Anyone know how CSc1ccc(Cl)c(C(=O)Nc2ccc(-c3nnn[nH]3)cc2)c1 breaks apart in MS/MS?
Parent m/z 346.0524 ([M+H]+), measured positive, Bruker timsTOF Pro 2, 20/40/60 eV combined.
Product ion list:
# abundant (over 30%)
184.9828; 318.0476
# less abundant (5 to 30%)
121.0110; 122.0187; 132.0561; 156.9877; 303.0364; 346.0531
# low abundance (up to 5%)
113.0158; 138.9947; 141.9641; 151.0217; 159.0032
